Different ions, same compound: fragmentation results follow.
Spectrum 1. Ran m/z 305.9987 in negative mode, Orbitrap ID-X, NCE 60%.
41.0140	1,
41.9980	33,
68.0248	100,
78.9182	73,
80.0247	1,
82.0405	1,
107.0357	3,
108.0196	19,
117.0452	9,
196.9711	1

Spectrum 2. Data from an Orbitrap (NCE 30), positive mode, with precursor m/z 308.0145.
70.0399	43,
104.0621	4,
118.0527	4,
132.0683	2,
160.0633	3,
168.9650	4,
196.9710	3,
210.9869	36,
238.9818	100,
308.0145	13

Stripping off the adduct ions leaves 307.0060 from 305.9987 as [M-H]-; 307.0072 from 308.0145 as [M+H]+.
Formula	C11H10BrN5O
Fragments	from the [M-H]- precursor, 117.0452 C7H5N2-, 108.0196 C4H2N3O-, 78.9182 Br-, 68.0248 C2H2N3-, 41.9980 CNO-
Smiles	c1(C=NNC(=O)Cn2cncn2)cccc(Br)c1
